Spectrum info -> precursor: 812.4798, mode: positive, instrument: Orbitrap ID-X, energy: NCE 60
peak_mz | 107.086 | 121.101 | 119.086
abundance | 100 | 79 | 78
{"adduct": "[M+NH4]+", "formula": "C42H66O14", "fragments": "121.101 C9H13+; 119.086 C9H11+; 107.086 C8H11+", "class": "Lipids and lipid-like molecules > Prenol lipids > Terpene glycosides", "smiles": "CC1OC(OC2CCC3(C)C(CCC4(C)C3CC=C3C5CC(C)(C)CCC5(C(=O)OC5OC(CO)C(O)C(O)C5O)CCC34C(=O)O)C2(C)C)C(O)C(O)C1O"}
